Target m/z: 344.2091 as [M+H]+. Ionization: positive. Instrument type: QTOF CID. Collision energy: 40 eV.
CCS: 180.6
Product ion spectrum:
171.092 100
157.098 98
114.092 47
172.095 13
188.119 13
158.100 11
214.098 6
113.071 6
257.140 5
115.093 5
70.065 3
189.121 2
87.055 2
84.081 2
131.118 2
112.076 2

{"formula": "C18H25N5O2", "smiles": "O=C(NCCc1ccn(-c2ccccc2)n1)NCCN1CCOCC1"}
